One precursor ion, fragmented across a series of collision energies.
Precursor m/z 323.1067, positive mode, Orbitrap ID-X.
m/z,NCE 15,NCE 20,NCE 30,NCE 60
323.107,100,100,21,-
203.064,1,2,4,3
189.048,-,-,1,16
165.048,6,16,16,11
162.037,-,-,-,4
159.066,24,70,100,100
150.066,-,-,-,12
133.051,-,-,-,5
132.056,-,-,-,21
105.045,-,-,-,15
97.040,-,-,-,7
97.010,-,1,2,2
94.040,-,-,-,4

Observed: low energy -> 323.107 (C16H15N6S+) base peak; high energy -> 159.066 (C8H7N4+) base peak.
1. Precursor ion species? [M+H]+
2. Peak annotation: 189.048 C10H9N2S+, 165.048 C8H9N2S+, 159.066 C8H7N4+, 132.056 C7H6N3+, 105.045 C6H5N2+
3. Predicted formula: C16H14N6S
4. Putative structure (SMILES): CN(c1nc2ccccc2s1)C1CN(c2nccnc2C#N)C1
